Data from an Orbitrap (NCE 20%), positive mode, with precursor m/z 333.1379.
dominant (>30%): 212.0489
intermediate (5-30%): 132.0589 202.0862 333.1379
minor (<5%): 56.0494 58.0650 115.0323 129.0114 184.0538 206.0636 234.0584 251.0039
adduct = [M+H]+
neutral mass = 332.1307
precursor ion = C16H21N4O2S+
formula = C16H20N4O2S
smiles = c1(C)cc(C)cc(NC(=O)CC2SC(NN=C(C)C)=NC2=O)c1
